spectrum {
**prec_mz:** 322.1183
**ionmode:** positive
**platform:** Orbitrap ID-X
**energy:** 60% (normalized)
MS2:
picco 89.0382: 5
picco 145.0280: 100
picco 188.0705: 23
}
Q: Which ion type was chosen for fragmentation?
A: [M+H]+
Q: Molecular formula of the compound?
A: C18H15N3O3
Q: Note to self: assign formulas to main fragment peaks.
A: 188.0705 C11H10NO2+; 145.0280 C9H5O2+; 89.0382 C7H5+
Q: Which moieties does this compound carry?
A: amide; benzene ring; furan; pyrazole
Q: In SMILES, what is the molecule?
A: O=C(NCCn1cc(-c2ccco2)cn1)c1cc2ccccc2o1
